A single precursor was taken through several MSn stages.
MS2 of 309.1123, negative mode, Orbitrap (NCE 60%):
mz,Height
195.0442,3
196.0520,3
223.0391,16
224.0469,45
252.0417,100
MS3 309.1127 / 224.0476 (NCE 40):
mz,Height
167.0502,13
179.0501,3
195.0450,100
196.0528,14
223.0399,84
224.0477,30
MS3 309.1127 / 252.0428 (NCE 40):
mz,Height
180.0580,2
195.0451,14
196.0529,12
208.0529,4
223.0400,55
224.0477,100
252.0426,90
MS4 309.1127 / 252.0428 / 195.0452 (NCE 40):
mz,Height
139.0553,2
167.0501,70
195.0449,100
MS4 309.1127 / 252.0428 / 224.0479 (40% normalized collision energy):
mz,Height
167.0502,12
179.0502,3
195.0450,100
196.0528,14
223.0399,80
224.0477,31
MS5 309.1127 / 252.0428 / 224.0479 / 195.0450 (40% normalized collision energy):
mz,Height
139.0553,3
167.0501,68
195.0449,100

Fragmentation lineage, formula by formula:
C19H17O4-, minus C5H9O gives C14H8O3-
C19H17O4-, minus C4H9 gives C15H8O4-, minus CO gives C14H8O3-, minus CHO gives C13H7O2-
How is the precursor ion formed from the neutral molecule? [M-H]-
Predicted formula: C19H18O4
Structure, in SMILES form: CCCCOc1ccc(-c2cc3ccc(O)cc3oc2=O)cc1
